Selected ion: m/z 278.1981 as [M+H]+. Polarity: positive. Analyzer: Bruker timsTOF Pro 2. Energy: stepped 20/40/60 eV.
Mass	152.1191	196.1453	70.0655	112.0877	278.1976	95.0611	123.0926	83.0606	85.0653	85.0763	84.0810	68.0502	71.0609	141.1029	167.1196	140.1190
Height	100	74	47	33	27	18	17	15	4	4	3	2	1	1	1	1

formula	C14H23N5O
smiles	c1(C)cnn(CC(C)NCc2noc(CCCC)n2)c1
